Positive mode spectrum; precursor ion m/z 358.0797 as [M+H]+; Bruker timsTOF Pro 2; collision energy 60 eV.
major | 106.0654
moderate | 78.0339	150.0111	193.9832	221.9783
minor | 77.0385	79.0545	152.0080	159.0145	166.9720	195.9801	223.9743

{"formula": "C18H16ClN3OS", "groups": "amide, benzene ring, pyridine, thiazole, aryl chloride", "smiles": "CN(CCc1ccccn1)C(=O)c1csc(-c2ccc(Cl)cc2)n1"}
